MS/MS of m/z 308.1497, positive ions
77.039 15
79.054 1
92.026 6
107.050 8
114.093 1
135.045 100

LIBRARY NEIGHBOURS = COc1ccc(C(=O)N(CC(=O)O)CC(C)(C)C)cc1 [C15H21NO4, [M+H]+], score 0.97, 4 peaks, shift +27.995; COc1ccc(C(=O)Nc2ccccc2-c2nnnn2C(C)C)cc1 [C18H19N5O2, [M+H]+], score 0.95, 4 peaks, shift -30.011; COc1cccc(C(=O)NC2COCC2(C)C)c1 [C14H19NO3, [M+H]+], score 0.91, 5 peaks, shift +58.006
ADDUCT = [M+H]+
NEUTRAL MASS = 307.1420
CANDIDATE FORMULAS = C9H21N7O3S (-0.8 ppm), C16H21NO5 (+1.5 ppm), C14H18FN5O2 (-6.6 ppm); 24 CHNOPSFCl formulas within 10 ppm
FORMULA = C16H21NO5
FRAGMENTS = 135.045 C8H7O2+; 107.050 C7H7O+; 92.026 C6H4O+; 77.039 C6H5+
RDBE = 7
SMILES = COc1ccc(C(=O)N(CCC(=O)O)C2CCOCC2)cc1
INSTRUMENT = Bruker timsTOF Pro 2
COLLISION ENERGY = 20/40/60 eV combined
CCS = 170.5
